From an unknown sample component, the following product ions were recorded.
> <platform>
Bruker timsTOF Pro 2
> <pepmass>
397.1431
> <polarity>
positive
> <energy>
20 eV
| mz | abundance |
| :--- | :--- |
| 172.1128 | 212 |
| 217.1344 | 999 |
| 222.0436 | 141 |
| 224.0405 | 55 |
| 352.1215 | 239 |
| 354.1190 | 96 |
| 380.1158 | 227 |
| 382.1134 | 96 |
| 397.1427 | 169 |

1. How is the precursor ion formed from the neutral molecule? [M+H]+
2. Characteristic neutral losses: H3N (ammonia) to 380.1158; CH3NO (formamide (or NH3 + CO)) to 352.1215
3. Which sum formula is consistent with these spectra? C21H21ClN4O2
4. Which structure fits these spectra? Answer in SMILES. NC(=O)C1(c2ccccc2)CCN(Cc2nc(-c3cccc(Cl)c3)no2)CC1
